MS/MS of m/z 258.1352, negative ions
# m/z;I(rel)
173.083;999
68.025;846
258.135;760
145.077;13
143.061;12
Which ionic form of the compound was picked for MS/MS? [M-H]-
Possible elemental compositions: C13H25NS2 (-1.4 ppm), C8H17F4N5 (+1.8 ppm), C12H21NO5 (+1.9 ppm), C13H17N5O (-3.2 ppm)
Formula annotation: C13H17N5O
Which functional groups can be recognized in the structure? amide, primary amine, benzene ring
Report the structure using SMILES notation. N(C(=O)C(C)CN)c1cccc(Cn2cncn2)c1
MS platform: Orbitrap ID-X
CE: merged NCE 20/30/60
